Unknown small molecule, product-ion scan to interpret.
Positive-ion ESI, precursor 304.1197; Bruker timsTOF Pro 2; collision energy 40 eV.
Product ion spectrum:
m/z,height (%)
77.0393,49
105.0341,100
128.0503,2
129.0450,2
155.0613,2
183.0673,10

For [M+H]+ the neutral molecule weighs 304.1197 - 1.0073 = 303.1124.
35 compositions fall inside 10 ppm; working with C17H13N5O (+1.4 ppm; RDBE 14).
Identify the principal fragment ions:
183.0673 C10H7N4+, loss of C7H7NO
105.0341 C7H5O+, loss of C10H9N5; benzoyl
77.0393 C6H5+, loss of C11H9N5O; phenyl
Annotated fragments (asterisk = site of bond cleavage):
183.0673 *Cc1nc2c3ccccc3ncn2n1
105.0341 *C(=O)c1ccccc1
77.0393 *c1ccccc1
The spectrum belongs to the C17H13N5O compound O=C(NCc1nc2c3ccccc3ncn2n1)c1ccccc1.
